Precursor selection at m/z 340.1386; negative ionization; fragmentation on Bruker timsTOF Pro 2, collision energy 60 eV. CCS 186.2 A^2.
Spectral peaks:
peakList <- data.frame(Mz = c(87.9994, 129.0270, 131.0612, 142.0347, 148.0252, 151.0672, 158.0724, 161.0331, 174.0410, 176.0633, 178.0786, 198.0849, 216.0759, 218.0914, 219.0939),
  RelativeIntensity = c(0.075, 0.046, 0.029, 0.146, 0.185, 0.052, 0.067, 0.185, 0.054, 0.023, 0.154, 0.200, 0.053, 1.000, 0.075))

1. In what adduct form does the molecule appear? [M-H]-
2. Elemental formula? C15H18F3N5O
3. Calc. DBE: 8
4. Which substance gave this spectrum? 2-(1-methyl-1H-pyrazol-5-yl)-1-{3-[5-(trifluoromethyl)-1H-imidazol-2-yl]piperidin-1-yl}ethan-1-one
5. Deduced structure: Cn1nccc1CC(=O)N1CCCC(c2ncc(C(F)(F)F)[nH]2)C1
